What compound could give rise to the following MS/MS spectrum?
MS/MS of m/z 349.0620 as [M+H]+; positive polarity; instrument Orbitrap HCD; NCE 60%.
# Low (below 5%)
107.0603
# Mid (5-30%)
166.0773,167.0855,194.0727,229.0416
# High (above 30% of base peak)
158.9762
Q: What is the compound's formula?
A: C16H14Cl2N4O
Q: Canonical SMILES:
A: Clc1cccc(Cl)c1COc1cccc(CNc2ncn[nH]2)c1
